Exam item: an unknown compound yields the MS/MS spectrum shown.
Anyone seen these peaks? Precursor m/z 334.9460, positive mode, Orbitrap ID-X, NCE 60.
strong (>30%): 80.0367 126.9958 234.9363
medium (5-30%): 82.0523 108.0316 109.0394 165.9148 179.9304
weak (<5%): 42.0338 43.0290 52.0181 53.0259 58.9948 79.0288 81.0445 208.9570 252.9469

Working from [M+H]+: M = 334.9460 - 1.0073 = 333.9387 Da.
The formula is C8H7IN4OS (+0.6 ppm, RDBE 7).
Here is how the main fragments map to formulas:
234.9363 C5H4IN2O+, loss of C3H4N2S
126.9958 C4H3N2OS+, loss of C4H5IN2
109.0394 C5H5N2O+, loss of C3H3IN2S
108.0316 C5H4N2O+, loss of C3H4IN2S
82.0523 C4H6N2+, loss of C4H2IN2OS
80.0367 C4H4N2+, loss of C4H4IN2OS
Assign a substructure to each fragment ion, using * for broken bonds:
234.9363 *C(=O)c1c(I)cnn1C
126.9958 *C(=O)Nc1nccs1
109.0394 *C(=O)c1c(*)cnn1C
108.0316 *C(=O)c1c(*)cnn1C
Identified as Cn1ncc(I)c1C(=O)Nc1nccs1 (molecular formula C8H7IN4OS).
